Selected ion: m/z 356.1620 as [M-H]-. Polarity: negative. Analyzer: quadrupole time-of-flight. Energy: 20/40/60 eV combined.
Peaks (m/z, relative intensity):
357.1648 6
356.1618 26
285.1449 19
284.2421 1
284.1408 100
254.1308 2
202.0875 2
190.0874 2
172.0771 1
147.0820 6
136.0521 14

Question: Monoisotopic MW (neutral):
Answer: 357.1689
Question: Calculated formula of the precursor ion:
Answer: C19H22N3O4-
Question: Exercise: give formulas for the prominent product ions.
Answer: 284.1408 C16H18N3O2-; 147.0820 C10H11O-; 136.0521 C6H6N3O-
Question: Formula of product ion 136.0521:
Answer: C6H6N3O-
Question: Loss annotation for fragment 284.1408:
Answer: C3H4O2
Question: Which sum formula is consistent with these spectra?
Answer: C19H23N3O4
Question: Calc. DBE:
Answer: 10
Question: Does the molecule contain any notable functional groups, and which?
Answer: carboxylic acid; amide; benzene ring; pyrazole
Question: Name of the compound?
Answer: 3-{3,5-dimethyl-4-[3-(oxolan-3-yl)benzamido]-1H-pyrazol-1-yl}propanoic acid
Question: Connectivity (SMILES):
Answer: C1COCC1c1cccc(C(=O)Nc2c(C)nn(CCC(=O)O)c2C)c1
